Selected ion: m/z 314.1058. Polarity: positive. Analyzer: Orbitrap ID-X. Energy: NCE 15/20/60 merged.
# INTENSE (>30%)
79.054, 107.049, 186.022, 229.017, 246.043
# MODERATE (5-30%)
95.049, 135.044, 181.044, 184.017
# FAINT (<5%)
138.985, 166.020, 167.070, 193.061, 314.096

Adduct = [M+H]+
Precursor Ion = C14H20NO5S+
Formula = C14H19NO5S
Smiles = COC(=O)COc1ccc(S(=O)(=O)NC2CCCC2)cc1
